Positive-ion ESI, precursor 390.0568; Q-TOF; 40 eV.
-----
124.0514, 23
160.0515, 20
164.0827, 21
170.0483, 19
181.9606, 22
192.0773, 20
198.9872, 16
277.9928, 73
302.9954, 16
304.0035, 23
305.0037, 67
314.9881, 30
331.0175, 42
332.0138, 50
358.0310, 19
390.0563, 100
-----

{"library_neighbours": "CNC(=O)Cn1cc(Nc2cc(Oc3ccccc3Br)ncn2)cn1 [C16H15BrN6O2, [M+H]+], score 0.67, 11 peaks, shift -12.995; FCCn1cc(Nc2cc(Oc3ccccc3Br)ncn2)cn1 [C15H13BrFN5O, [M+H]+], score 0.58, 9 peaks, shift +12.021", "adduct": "[M+H]+", "formula": "C16H16BrN5O2", "fragments": "358.0310 C15H13BrN5O+, 332.0138 C13H11BrN5O+, 314.9881 C13H8BrN4O+, 170.0483 C8H4N5+, 124.0514 C5H6N3O+", "smiles": "COCCn1cc(Nc2cc(Oc3ccccc3Br)ncn2)cn1"}
